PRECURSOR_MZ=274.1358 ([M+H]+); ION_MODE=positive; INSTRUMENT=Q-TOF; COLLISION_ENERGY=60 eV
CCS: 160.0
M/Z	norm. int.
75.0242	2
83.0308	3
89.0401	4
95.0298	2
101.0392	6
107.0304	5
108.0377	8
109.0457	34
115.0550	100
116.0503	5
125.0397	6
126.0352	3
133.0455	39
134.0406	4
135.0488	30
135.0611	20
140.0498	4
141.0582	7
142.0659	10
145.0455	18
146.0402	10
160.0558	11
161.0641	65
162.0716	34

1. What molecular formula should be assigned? C15H16FN3O
2. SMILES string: CC(C)(C#N)C(=O)NCCc1c[nH]c2cc(F)ccc12
